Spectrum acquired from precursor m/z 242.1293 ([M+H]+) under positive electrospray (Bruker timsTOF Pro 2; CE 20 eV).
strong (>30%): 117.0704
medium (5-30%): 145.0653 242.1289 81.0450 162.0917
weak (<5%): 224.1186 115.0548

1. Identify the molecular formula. C14H15N3O
2. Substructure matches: amide; benzene ring; pyrazole
3. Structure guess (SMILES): O=C(NCc1cc[nH]n1)C1(c2ccccc2)CC1
